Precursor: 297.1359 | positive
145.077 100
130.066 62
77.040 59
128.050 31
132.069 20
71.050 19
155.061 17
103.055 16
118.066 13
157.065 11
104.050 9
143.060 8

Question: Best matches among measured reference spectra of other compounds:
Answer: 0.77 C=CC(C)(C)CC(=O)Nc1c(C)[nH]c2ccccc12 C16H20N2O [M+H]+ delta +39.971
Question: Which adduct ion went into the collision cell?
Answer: [M+H]+
Question: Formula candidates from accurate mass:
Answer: C14H21N2O3P (-1.2 ppm), C13H25FO2S2 (+2.1 ppm), C16H16N4O2 (+4.4 ppm), C11H17ClN8 (+7.3 ppm), C9H13FN10O (+9.6 ppm); 30 CHNOPSFCl formulas within 10 ppm
Question: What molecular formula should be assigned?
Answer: C16H16N4O2
Question: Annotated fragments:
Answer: 155.061 C10H7N2+, 77.040 C6H5+, 71.050 C4H7O+
Question: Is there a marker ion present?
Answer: 77.040 = phenyl
Question: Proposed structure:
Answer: Cc1c(C#N)nn(-c2ccccc2)c1NC(=O)C1CCCO1
Question: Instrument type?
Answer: Bruker timsTOF Pro 2
Question: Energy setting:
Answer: 60 eV
Question: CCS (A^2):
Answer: 170.5
